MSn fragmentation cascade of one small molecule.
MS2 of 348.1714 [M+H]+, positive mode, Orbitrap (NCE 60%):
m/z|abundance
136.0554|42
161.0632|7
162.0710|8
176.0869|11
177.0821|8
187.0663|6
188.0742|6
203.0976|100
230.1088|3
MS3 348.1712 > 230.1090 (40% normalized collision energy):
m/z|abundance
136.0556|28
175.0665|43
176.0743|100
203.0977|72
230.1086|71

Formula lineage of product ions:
C18H23FN3O3+ -(C5H10O3)-> C13H13FN3+
1. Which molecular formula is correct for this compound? C18H22FN3O3
2. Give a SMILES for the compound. Cc1c(C(C)NC(=O)C2(O)CCOCC2)cnn1-c1ccc(F)cc1
